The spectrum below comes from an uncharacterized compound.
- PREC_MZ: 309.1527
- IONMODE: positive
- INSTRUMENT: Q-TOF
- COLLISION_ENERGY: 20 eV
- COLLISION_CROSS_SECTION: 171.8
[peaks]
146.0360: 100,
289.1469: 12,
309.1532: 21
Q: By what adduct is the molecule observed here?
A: [M+H]+
Q: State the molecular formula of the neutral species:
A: C15H18F2N4O
Q: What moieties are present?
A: amide; pyrazole; pyrimidine
Q: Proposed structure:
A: CC(NC(=O)c1cnn2cccnc12)C1CCC(F)(F)CC1
